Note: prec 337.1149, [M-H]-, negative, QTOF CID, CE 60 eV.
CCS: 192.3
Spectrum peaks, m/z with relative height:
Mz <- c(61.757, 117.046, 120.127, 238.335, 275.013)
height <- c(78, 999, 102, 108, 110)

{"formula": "C15H19FN4O2S", "smiles": "CNS(=O)(=O)c1ccc(N2CCCC(c3ccn[nH]3)C2)c(F)c1"}
